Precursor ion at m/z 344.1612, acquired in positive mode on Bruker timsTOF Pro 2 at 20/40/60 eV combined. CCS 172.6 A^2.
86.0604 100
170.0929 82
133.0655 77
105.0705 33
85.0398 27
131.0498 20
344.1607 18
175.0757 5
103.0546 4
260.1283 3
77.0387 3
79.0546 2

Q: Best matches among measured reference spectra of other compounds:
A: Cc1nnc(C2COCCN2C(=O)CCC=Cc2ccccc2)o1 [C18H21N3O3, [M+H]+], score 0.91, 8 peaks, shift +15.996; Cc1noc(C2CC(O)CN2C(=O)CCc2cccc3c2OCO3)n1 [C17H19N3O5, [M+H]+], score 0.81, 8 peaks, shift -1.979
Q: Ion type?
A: [M+H]+
Q: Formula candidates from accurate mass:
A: C11H27ClN5O3P (-0.2 ppm), C18H21N3O4 (+2.1 ppm), C16H23F2N3OS (+2.7 ppm), C18H21F4NO (-5.8 ppm); 51 CHNOPSFCl formulas within 10 ppm
Q: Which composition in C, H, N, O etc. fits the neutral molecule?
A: C18H21N3O4
Q: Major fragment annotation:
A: 175.0757 C11H11O2+, 170.0929 C7H12N3O2+, 133.0655 C9H9O+, 131.0498 C9H7O+, 105.0705 C8H9+, 103.0546 C8H7+, 86.0604 C4H8NO+, 85.0398 C3H5N2O+
Q: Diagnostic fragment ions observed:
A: 77.0387 = phenyl
Q: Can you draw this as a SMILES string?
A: Cc1nnc(C2COCCN2C(=O)CC2CCOc3ccccc32)o1
Q: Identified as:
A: 2-(3,4-dihydro-2H-1-benzopyran-4-yl)-1-[3-(5-methyl-1,3,4-oxadiazol-2-yl)morpholin-4-yl]ethan-1-one
